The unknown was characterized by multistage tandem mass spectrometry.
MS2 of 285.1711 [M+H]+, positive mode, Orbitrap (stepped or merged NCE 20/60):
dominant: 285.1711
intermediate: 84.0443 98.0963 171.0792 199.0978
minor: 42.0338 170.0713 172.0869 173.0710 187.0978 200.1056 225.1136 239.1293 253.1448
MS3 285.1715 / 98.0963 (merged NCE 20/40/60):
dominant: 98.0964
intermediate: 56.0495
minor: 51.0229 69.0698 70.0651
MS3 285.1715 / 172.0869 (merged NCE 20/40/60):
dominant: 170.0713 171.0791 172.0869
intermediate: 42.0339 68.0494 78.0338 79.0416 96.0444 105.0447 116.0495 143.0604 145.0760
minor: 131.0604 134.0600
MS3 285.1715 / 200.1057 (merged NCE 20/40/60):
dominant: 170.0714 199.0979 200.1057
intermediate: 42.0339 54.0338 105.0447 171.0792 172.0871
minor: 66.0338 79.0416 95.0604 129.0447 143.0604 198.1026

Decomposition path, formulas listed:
C16H21N4O+, minus C10H9N3O gives C6H12N+
C16H21N4O+, minus C6H11NO gives C10H10N3+
C16H21N4O+, minus C5H9O gives C11H12N4+
formula: C16H20N4O
smiles: Cc1cc(N2CCC(CO)CC2)nc(-c2cccnc2)n1
